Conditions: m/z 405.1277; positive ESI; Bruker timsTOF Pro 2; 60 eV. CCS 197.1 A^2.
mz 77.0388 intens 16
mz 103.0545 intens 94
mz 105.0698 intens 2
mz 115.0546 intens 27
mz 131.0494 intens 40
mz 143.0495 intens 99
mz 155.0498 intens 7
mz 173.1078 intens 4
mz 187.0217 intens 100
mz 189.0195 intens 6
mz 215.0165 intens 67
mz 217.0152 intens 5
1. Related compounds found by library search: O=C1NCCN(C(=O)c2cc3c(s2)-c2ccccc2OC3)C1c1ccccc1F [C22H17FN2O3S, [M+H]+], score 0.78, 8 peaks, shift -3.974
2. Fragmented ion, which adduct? [M+H]+
3. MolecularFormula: C23H20N2O3S
4. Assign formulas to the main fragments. 187.0217 C11H7OS+; 143.0495 C10H7O+; 103.0545 C8H7+
5. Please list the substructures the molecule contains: amide; lactam; benzene ring; thiophene
6. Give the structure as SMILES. O=C1CC(c2ccccc2)N(C(=O)c2cc3c(s2)-c2ccccc2OC3)CCN1
